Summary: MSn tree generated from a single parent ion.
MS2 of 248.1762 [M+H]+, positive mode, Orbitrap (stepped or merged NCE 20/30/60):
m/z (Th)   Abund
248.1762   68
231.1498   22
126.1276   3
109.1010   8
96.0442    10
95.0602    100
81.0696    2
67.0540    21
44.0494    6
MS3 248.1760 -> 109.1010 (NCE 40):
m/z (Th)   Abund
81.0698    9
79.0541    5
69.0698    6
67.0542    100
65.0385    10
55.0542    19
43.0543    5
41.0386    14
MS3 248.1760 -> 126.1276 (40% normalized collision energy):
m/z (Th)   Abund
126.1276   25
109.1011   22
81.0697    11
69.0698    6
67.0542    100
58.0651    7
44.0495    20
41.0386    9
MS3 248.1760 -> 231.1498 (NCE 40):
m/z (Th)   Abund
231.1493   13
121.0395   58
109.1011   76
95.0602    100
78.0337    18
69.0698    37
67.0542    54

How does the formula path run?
C14H22N3O+ -(C6H9N3O)-> C8H13+
C14H22N3O+ -(C6H6N2O)-> C8H16N+
C14H22N3O+ -(H3N)-> C14H19N2O+
formula: C14H21N3O
smiles: CC(N)C1CCC(C(=O)Nc2ccncc2)CC1
